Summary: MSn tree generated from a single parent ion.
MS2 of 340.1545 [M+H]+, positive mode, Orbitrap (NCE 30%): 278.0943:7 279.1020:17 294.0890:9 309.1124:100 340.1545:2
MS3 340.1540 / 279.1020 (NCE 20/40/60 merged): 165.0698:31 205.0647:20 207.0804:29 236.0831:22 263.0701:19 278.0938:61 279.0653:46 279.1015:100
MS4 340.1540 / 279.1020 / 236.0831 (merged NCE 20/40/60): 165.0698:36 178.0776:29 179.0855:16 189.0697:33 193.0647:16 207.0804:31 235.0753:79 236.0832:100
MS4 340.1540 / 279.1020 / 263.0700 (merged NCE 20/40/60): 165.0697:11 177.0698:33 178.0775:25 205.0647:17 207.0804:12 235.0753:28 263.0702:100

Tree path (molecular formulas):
C20H22NO4+, minus C2H7NO gives C18H15O3+, minus C2H3O gives C16H12O2+
C20H22NO4+, minus C2H7NO gives C18H15O3+, minus CH4 gives C17H11O3+
- Composition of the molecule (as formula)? C20H21NO4
- What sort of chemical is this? Alkaloids and derivatives / Aporphines
- Report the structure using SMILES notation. COc1ccc2c(c1OC)CC1c3c(cc4c(c3-2)OCO4)CCN1C
- Library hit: Crebanine
- What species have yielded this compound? Stephania venosa, Stephania bancroftii and others
